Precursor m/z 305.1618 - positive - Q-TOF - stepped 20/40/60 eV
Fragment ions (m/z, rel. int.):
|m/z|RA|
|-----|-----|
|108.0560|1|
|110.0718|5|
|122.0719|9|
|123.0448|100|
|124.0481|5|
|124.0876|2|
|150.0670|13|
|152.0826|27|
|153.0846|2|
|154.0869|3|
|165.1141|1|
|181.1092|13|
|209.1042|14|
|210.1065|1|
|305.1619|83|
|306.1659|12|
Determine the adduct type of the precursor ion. [M+H]+
Which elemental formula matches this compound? C15H20N4O3
Structure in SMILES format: Cc1cc(C)c(C(=O)N(C)CC2OCCC2c2ncn[nH]2)o1
